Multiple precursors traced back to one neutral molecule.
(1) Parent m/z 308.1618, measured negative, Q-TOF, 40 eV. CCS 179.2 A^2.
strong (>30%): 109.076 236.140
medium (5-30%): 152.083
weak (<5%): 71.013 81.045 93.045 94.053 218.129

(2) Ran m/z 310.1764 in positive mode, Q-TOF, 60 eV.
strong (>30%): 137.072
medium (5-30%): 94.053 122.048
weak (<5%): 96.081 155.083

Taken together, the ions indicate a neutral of 309.1691 from 308.1618 as [M-H]-; 309.1691 from 310.1764 as [M+H]+.
- Which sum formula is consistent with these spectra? C15H23N3O4
- Write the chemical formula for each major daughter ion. from the [M+H]+ precursor, 137.072 C7H9N2O+; 122.048 C6H6N2O+; 94.053 C5H6N2+
- Structure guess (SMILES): CC(C)c1cc(C(=O)N(CCC(=O)O)CC2CCCO2)n[nH]1
